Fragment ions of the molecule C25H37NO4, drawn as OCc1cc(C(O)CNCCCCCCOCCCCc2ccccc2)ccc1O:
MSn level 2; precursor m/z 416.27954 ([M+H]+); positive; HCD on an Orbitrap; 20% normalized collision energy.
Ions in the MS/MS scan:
strong (>30%): 232.16942 [C15H22NO+] 380.25824 [C25H34NO2+] 398.26885 [C25H36NO3+]
medium (5-30%): 230.15400 [C15H20NO+] 248.16402 [C15H22NO2+] 416.27911 [C25H38NO4+]
weak (<5%): 91.05404 [C7H7+] 133.10097 [C10H13+]
